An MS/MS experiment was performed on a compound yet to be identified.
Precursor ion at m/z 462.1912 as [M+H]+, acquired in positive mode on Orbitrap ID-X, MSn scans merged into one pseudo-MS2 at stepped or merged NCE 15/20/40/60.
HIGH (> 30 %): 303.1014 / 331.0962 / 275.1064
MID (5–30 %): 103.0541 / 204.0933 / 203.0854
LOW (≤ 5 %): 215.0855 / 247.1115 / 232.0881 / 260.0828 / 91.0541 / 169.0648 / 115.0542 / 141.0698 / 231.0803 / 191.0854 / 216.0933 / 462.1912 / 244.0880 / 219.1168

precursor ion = C27H28NO6+
fragments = 331.0962 C21H15O4+, 303.1014 C20H15O3+, 275.1064 C19H15O2+, 260.0828 C18H12O2+, 247.1115 C18H15O+, 232.0881 C17H12O+, 169.0648 C12H9O+
formula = C27H27NO6
rdbe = 15
smiles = Cc1oc2cc3oc(=O)c(CC(=O)NC(CC(C)C)C(=O)O)c(C)c3cc2c1-c1ccccc1
name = EiM07-29288
